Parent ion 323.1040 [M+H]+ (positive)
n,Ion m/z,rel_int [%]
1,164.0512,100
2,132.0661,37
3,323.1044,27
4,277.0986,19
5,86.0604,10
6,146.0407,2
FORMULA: C15H15FN2O5
SMILES: O=C1CC(C(=O)N2CCOC(C(=O)O)C2)c2ccc(F)cc2N1
INSTRUMENT: Bruker timsTOF Pro 2
COLLISION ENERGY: 20 eV
CCS: 168.5
